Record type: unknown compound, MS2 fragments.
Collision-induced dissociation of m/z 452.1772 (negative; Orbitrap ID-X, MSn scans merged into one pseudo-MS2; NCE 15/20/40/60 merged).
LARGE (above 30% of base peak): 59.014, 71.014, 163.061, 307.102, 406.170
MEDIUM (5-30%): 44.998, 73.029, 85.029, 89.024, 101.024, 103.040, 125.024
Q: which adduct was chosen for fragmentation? [M+HCOO]-. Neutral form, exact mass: 407.1791. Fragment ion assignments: 163.061 C6H11O5-; 125.024 C6H5O3-; 103.040 C4H7O3-; 101.024 C4H5O3-; 89.024 C3H5O3-; 71.014 C3H3O2-; 59.014 C2H3O2-; 44.998 CHO2-. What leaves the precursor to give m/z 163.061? C12H19NO7. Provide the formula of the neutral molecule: C17H29NO10. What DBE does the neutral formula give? 4. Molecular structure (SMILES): CC(C)C(C#N)OC1OC(COC2OC(C)C(O)C(O)C2O)C(O)C(O)C1O.
